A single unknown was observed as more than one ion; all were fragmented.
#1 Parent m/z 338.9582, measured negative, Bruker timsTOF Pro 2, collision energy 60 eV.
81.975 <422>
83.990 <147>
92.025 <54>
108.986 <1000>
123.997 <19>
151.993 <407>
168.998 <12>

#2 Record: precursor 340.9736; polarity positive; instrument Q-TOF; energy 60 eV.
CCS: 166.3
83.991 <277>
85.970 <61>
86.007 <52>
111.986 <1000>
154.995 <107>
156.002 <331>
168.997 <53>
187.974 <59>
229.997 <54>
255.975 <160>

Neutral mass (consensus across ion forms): 339.9655 from 338.9582 as [M-H]-, 339.9663 from 340.9736 as [M+H]+
Formula	C12H6ClFN4OS2
Fragments	from the [M+H]+ precursor, 255.975 C9H4ClFN3OS+, 229.997 C8H6ClFN3S+, 111.986 C4H2NOS+
Smiles	N(C(=O)c1cscn1)c1nnc(-c2c(F)cccc2Cl)s1
